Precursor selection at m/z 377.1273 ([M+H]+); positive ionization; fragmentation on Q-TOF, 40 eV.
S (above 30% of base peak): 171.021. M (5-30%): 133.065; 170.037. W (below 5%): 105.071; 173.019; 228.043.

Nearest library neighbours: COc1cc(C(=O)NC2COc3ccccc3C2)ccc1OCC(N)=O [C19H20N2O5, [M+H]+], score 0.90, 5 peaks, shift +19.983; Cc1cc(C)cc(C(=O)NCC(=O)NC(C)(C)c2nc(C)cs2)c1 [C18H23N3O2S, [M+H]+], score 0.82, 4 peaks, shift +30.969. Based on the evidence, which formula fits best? C19H21ClN2O4. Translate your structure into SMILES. COc1cc(CNC2c3ccccc3CC2O)cc(Cl)c1OCC(N)=O.
